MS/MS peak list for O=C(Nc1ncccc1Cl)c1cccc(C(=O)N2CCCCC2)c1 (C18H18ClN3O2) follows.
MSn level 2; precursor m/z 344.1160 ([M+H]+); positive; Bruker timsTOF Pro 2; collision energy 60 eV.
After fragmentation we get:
strong (>30%): 105.0342 [C7H5O+] 133.0290 [C8H5O2+]
medium (5-30%): 75.0240 [C6H3+] 77.0395 [C6H5+] 103.0551 111.9954 [C5H3ClN+] 112.0762 [C6H10NO+] 146.0605 [C9H8NO+]
weak (<5%): 91.0549 [C7H7+] 103.0184 [C7H3O+] 118.0654 [C8H8N+] 147.0682
